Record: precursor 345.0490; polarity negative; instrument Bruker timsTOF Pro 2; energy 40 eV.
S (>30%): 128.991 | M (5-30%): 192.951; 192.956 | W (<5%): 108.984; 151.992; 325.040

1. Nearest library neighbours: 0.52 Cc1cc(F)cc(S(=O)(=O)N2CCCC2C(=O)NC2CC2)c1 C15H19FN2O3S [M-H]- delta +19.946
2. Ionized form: [M-H]-
3. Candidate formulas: C14H16ClFN2O3S (+2.5 ppm), C15H9ClF2N6 (+5.1 ppm), C16H15N2O3PS (+6.3 ppm); 125 CHNOPSFCl formulas within 10 ppm
4. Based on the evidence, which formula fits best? C14H16ClFN2O3S
5. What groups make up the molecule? tertiary amine, sulfonamide, benzene ring, furan, aryl fluoride, aryl chloride
6. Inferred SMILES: CN(C)C(CNS(=O)(=O)c1ccc(Cl)cc1F)c1ccco1
